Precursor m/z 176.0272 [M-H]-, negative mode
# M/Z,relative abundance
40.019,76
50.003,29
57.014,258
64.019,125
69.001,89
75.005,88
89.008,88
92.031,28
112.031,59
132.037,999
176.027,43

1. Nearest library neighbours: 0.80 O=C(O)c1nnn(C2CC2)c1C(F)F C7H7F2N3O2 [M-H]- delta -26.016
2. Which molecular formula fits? C5H5F2N3O2
3. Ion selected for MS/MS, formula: C5H4F2N3O2-
4. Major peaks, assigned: 132.037 C4H4F2N3-; 112.031 C4H3FN3-
5. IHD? 4
6. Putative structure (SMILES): Cn1nnc(C(=O)O)c1C(F)F
7. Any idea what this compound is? 5-(difluoromethyl)-1-methyl-1H-1,2,3-triazole-4-carboxylic acid
8. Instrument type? Orbitrap ID-X
9. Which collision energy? NCE 20
